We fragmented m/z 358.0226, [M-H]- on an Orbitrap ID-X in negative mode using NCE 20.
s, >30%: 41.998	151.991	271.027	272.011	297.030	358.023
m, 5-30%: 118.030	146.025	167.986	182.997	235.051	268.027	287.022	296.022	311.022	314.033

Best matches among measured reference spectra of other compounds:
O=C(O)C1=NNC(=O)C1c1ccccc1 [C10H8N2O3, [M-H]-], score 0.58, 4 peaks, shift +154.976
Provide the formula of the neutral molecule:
C16H10ClN3O5
Product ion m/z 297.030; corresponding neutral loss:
CHO3
Assigned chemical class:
Organic acids and derivatives > Carboxylic acids and derivatives > Amino acids, peptides, and analogues
Structural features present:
imide, phenol, aniline nitrogen, nitro, benzene ring, aryl chloride
Structural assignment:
O=C1NC(=O)C(c2ccccc2[N+](=O)[O-])=C1Nc1ccc(O)c(Cl)c1
What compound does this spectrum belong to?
3-[(3-chloro-4-hydroxyphenyl)amino]-4-(2-nitrophenyl)-2,5-dihydro-1H-pyrrole-2,5-dione
